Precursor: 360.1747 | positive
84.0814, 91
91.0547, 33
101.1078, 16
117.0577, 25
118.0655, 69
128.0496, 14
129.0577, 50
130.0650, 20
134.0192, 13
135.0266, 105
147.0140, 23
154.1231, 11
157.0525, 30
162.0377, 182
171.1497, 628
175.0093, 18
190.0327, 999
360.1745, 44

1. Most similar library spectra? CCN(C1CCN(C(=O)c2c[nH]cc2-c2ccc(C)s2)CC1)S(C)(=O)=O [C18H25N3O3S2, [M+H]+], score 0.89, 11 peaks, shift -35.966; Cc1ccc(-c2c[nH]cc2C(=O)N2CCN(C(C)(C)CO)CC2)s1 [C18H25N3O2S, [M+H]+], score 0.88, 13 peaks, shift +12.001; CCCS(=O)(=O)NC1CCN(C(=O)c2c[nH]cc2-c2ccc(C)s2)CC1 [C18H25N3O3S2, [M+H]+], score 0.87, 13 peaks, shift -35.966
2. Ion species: [M+H]+
3. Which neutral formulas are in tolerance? C19H25N3O2S (+1.9 ppm), C10H26ClN7O5 (-2.7 ppm), C15H21N9S (+9.4 ppm); 65 CHNOPSFCl formulas within 10 ppm
4. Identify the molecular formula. C19H25N3O2S
5. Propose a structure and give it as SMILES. Cc1ccc(-c2c[nH]cc2C(=O)N2CCC(NC(=O)C(C)C)CC2)s1
6. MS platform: Bruker timsTOF Pro 2
7. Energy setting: stepped 20/40/60 eV
8. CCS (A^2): 190.9
